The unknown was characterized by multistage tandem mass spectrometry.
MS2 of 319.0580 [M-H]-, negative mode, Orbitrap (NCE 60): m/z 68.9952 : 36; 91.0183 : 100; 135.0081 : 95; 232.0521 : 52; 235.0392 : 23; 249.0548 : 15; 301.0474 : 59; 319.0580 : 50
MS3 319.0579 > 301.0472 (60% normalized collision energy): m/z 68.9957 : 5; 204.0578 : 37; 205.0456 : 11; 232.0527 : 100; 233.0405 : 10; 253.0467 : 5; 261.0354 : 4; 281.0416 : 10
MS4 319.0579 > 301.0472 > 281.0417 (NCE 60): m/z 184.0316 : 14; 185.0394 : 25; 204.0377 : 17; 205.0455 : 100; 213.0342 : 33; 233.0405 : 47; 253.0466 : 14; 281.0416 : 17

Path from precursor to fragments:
C17H10F3O3- -(H2O)-> C17H8F3O2- -(FH)-> C17H7F2O2-
Formula: C17H11F3O3
Smiles: Cc1ccccc1-c1c(C(F)(F)F)oc2cc(O)ccc2c1=O
